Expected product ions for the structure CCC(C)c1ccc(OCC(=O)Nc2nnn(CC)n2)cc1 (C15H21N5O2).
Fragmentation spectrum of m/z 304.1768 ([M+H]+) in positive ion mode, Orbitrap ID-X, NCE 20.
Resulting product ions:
57.0698 4
91.0542 3
107.0491 26
114.0774 31
126.0410 7
126.0774 7
154.0723 58
155.0803 5
163.1118 100
220.1195 8
230.1039 18
248.1144 68
258.1606 3
276.1824 11
286.1667 44
304.1771 67
